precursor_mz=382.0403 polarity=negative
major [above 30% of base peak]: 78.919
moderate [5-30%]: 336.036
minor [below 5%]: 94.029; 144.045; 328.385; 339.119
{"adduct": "[M+HCOO]-", "formula": "C14H16BrN3O2", "precursor_ion": "C15H17BrN3O4-", "fragments": "336.036 C14H15BrN3O2-, 94.029 C5H4NO-, 78.919 Br-", "neutral_losses": "CH2O2 (formic acid from the adduct) to 336.036", "diagnostic_ions": "78.919 = bromide", "smiles": "Cc1cc(CNC(=O)NCc2cccc(C)c2Br)on1", "instrument": "Bruker timsTOF Pro 2", "collision_energy": "stepped 20/40/60 eV", "ccs": "185.4"}
